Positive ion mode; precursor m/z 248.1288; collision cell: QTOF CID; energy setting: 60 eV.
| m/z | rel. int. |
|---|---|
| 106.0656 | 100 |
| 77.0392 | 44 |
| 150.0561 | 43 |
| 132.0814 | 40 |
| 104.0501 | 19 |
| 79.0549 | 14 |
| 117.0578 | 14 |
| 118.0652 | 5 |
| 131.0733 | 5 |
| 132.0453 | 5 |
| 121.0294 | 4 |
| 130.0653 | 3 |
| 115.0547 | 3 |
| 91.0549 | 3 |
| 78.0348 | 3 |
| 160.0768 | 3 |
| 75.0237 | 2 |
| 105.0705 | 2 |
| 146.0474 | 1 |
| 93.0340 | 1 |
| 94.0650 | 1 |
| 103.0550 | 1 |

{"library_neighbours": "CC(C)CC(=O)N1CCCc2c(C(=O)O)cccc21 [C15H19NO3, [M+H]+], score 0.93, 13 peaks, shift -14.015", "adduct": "[M+H]+", "candidate_formulas": "C11H18FNO4 (-1.9 ppm), C14H17NO3 (+2.8 ppm), C12H14FN5 (-7.3 ppm), C7H14FN7O2 (+9.0 ppm); 9 CHNOPSFCl formulas within 10 ppm", "formula": "C14H17NO3", "precursor_ion": "C14H18NO3+", "fragments": "150.0561 C8H8NO2+; 106.0656 C7H8N+; 77.0392 C6H5+", "smiles": "c1ccc2c(c1C(=O)O)CCCN2C(=O)C(C)C", "name": "1-(2-methylpropanoyl)-1,2,3,4-tetrahydroquinoline-5-carboxylic acid"}
